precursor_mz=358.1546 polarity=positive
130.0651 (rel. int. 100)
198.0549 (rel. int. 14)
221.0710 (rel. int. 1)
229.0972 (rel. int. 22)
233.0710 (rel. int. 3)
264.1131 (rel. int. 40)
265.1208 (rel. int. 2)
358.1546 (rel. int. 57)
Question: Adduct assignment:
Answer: [M+H]+
Question: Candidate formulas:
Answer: C14H23N5O4S (+0.7 ppm), C22H19N3O2 (-1.1 ppm), C14H21ClFN7O (-1.9 ppm), C9H18F3N9O3 (-3.2 ppm); 35 CHNOPSFCl formulas within 5 ppm
Question: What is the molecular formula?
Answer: C22H19N3O2
Question: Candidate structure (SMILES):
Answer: c1cccc(Oc2ccncc2C(=O)N(C)Cc2cc3ccccc3[nH]2)c1
Question: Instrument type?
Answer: Orbitrap ID-X
Question: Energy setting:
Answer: NCE 20%
